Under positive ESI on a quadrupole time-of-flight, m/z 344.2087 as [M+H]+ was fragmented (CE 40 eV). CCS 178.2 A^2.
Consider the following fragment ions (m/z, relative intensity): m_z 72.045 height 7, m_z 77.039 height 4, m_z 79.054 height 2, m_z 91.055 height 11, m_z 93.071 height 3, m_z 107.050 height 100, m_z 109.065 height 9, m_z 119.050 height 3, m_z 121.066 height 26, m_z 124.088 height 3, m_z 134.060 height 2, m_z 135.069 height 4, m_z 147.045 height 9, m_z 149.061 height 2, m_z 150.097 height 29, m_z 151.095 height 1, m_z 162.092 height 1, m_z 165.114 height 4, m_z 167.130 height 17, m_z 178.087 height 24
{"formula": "C18H25N5O2", "name": "2-{2-[({2-ethyl-5H,6H,7H,8H-[1,2,4]triazolo[1,5-a]pyridin-6-yl}amino)methyl]phenoxy}-N-methylacetamide", "smiles": "CCc1nc2n(n1)CC(NCc1ccccc1OCC(=O)NC)CC2"}
